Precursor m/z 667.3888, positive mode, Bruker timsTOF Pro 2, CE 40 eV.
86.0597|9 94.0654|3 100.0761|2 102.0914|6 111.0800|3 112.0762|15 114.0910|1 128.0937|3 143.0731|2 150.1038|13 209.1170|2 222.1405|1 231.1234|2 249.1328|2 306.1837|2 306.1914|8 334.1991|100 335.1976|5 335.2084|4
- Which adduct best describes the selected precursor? [2M+H]+
- Anyone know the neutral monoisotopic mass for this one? 333.1913
- Which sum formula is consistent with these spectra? C15H23N7O2
- Functional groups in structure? lactam, alcohol, tertiary amine, pyrazole
- SMILES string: n1(C2CCCN(c3cnn(C)c3)C2=O)cc(CN(C)CCO)nn1
